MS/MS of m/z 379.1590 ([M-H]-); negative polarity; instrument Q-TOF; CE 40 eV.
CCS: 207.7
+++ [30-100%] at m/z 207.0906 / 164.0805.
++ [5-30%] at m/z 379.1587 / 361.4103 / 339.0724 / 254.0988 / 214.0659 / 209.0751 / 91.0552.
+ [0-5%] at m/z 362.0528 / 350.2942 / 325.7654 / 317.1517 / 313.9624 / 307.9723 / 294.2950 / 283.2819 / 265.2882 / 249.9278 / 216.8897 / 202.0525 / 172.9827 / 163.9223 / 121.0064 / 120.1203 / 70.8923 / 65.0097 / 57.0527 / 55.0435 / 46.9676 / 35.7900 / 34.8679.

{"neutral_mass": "380.1660", "precursor_ion": "C18H21F2N4O3-", "fragments": "91.0552 C7H7-", "formula": "C18H22F2N4O3", "rdbe": "9", "groups": "amide, methoxy, benzene ring", "smiles": "c1(COC)nc2n(n1)CC(NC(=O)c1cc(C)c(OC(F)F)c(C)c1)CC2"}
